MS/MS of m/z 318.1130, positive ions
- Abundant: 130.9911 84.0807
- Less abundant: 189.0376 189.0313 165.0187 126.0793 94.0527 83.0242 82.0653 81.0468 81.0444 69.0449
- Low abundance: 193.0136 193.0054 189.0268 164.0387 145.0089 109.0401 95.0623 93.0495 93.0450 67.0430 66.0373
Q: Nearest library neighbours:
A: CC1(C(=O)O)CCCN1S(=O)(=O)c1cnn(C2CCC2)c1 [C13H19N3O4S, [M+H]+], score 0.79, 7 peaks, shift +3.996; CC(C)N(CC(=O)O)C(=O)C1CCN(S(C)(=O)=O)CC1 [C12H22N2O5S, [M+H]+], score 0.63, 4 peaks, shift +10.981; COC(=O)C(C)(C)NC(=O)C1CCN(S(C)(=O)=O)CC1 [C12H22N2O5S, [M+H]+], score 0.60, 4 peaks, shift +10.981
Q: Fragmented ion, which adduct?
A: [M+H]+
Q: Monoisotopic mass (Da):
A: 317.1045
Q: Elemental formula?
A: C12H19N3O5S
Q: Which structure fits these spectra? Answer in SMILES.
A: COCCn1cc(S(=O)(=O)N2CCCCC2C(=O)O)cn1
Q: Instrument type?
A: Bruker timsTOF Pro 2
Q: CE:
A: 60 eV
Q: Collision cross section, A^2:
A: 170.7
